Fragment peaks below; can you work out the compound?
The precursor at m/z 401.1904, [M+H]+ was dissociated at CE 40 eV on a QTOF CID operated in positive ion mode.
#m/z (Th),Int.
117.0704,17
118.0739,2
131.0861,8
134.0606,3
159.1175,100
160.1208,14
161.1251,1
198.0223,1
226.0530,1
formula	C22H28N2O3S
name	5-(dimethylsulfamoyl)-2-methyl-N-[1-(5,6,7,8-tetrahydronaphthalen-2-yl)ethyl]benzamide
smiles	Cc1ccc(S(=O)(=O)N(C)C)cc1C(=O)NC(C)c1ccc2c(c1)CCCC2
